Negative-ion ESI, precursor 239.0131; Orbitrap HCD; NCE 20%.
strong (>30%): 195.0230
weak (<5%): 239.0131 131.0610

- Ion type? [M-H]-
- what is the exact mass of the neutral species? 240.0205
- Formulas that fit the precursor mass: C9H8N2O4S (-0.4 ppm), C12H5ClN4 (+0.4 ppm), C7H2F2N6O2 (-1.5 ppm), C9H5F5O2 (-2.5 ppm); 12 CHNOPSFCl formulas within 5 ppm
- Predicted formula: C9H8N2O4S
- Calculated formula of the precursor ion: C9H7N2O4S-
- Neutral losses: CO2 (carbon dioxide) to 195.0230
- Structure, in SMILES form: CS(=O)(=O)c1nc(C(=O)O)c2ccccn12
- Name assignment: 3-methanesulfonylimidazo[1,5-a]pyridine-1-carboxylic acid
